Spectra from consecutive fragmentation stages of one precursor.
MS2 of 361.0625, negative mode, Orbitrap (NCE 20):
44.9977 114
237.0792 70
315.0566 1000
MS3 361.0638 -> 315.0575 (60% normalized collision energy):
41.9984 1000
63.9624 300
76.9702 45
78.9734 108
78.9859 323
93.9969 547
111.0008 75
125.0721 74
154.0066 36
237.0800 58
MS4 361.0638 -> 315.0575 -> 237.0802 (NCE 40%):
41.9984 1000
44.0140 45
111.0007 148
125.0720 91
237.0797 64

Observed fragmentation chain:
C14H18ClN2O5S- -(CH2O2)-> C13H16ClN2O3S- -(CH2O2S)-> C12H14ClN2O-
1. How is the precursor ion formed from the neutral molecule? [M+HCOO]-
2. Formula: C13H17ClN2O3S
3. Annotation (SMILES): CS(=O)(=O)N1CCCC(NC(=O)c2cccc(Cl)c2)C1
